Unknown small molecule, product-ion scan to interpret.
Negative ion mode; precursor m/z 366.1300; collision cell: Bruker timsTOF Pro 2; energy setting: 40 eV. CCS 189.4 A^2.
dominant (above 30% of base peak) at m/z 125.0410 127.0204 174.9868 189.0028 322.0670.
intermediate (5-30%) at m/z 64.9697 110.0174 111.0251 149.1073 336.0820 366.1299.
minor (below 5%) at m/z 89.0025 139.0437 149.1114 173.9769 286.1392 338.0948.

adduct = [M-H]-
neutral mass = 367.1366
fragments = 322.0670 C14H13FN3O3S-, 189.0028 C7H6FO3S-, 174.9868 C6H4FO3S-, 125.0410 C7H6FO-, 111.0251 C6H4FO-
formula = C17H22FN3O3S
rdbe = 8
smiles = CCN(CC)c1ccc(CNS(=O)(=O)c2ccc(F)c(OC)c2)cn1
